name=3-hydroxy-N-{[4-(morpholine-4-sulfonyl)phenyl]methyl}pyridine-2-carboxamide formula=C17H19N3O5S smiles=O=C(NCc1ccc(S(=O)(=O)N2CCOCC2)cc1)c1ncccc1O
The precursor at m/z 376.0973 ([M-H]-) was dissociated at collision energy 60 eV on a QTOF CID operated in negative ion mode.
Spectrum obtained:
MAJOR (30-100%):
93.0220	94.0286	102.0341	208.0628	226.0739
MODERATE (5-30%):
104.0511	118.0286	139.9949	150.0222	180.0690	208.0529	209.0711	224.0575	224.0622
MINOR (0-5%):
155.1169
Collision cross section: 249.0
